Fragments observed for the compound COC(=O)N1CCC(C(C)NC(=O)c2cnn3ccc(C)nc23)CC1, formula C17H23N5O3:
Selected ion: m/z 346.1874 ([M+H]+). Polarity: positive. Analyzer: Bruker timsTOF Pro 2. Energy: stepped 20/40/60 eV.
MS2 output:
105.0455 <4> 132.0566 <6>[C7H6N3+] 134.0722 <2>[C7H8N3+] 160.0515 <100>[C8H6N3O+]
314.1621 <6>[C16H20N5O2+] 346.1879 <9>[C17H24N5O3+]
